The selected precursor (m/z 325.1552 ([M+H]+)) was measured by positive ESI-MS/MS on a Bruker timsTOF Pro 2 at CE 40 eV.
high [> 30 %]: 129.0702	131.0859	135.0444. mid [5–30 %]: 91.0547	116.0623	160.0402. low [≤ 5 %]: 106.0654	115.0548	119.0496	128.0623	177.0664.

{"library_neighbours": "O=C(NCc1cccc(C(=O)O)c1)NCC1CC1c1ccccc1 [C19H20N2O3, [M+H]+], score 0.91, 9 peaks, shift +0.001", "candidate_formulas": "C19H20N2O3 (+1.6 ppm), C9H18F2N8O3 (+2.9 ppm), C14H26FO5P (-7.0 ppm), C13H25ClN2O5 (+8.4 ppm); 42 CHNOPSFCl formulas within 10 ppm", "formula": "C19H20N2O3", "precursor_ion": "C19H21N2O3+", "groups": "carboxylic acid, urea, benzene ring", "smiles": "O=C(NCc1cccc(C(=O)O)c1)NCC1CCc2ccccc21"}
